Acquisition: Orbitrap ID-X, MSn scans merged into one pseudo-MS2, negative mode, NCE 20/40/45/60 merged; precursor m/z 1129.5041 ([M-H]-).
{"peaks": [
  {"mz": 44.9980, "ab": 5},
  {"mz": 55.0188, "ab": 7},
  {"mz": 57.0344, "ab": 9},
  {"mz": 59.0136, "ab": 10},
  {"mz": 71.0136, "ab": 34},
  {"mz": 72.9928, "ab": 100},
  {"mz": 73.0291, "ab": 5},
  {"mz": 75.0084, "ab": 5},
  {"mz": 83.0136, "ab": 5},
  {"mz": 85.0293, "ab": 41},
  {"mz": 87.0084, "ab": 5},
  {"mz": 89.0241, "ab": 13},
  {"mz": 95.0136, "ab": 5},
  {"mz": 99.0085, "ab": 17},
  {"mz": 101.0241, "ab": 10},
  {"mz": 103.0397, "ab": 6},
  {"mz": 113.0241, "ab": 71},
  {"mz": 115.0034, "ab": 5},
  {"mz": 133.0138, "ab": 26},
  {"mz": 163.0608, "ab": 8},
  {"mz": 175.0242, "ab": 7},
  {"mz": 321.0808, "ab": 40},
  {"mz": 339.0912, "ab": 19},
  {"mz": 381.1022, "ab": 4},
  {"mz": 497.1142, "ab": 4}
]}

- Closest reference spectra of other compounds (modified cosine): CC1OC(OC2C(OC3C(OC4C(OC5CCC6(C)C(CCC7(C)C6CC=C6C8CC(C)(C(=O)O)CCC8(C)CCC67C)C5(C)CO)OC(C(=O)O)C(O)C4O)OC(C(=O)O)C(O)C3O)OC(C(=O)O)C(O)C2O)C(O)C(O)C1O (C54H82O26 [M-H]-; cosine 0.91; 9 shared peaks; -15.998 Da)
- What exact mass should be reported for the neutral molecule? 1130.5145
- Predicted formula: C54H82O25
- Annotate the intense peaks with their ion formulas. 321.0808 C12H17O10-; 113.0241 C5H5O3-; 85.0293 C4H5O2-; 72.9928 C2HO3-; 71.0136 C3H3O2-
- Ontology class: Terpene glycosides
- Predicted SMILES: CC1OC(OC2C(OC3C(OC4C(OC5CCC6(C)C(CCC7(C)C6CC=C6C8CC(C)(C(=O)O)CCC8(C)CCC67C)C5(C)C)OC(C(=O)O)C(O)C4O)OC(C(=O)O)C(O)C3O)OC(C(=O)O)C(O)C2O)C(O)C(O)C1O
